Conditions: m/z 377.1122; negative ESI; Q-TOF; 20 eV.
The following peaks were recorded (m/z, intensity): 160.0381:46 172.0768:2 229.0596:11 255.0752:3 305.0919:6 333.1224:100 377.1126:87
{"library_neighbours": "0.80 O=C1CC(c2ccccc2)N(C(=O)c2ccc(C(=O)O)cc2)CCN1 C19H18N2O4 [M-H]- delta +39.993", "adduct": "[M-H]-", "formula": "C19H17F3N2O3", "precursor_ion": "C19H16F3N2O3-", "neutral_losses": "CO2 (carbon dioxide) to 333.1224", "smiles": "Cc1nc(C(F)(F)F)ccc1C(=O)N1C(C(=O)O)CCC1c1ccccc1"}
